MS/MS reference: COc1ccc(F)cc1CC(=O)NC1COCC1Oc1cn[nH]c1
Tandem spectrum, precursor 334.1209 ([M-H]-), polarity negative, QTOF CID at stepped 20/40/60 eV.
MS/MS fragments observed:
mz,intensity,formula
168.0780,100,C7H10N3O2-
334.1221,93,C16H17FN3O4-
194.0571,91,C8H8N3O3-
82.0184,49,
124.0329,48,
109.0414,23,
139.0543,17,
165.0355,17,C9H6FO2-
151.0200,12,C8H4FO2-
151.0515,10,C7H7N2O2-
150.0124,10,
138.0670,7,C6H8N3O-
236.0728,3,C12H11FNO3-
182.0937,3,C8H12N3O2-
224.0716,2,
